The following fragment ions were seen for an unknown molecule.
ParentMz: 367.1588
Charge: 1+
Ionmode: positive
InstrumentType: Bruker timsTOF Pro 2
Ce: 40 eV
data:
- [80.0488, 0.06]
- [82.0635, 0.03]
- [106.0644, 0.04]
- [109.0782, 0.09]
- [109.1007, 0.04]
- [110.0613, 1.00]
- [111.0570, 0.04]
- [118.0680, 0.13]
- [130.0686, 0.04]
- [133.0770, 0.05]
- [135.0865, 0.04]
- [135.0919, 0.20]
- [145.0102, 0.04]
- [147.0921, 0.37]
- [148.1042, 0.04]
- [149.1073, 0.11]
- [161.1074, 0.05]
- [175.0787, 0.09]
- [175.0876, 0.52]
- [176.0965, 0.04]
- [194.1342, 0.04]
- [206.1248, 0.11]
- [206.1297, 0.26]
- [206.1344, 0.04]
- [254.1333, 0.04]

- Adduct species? [M+H]+
- Anyone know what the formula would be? C17H20F2N4O3
- Propose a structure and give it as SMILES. Cc1c(C2C(CNC(=O)c3ccc(C(F)F)o3)CC(=O)N2C)cnn1C
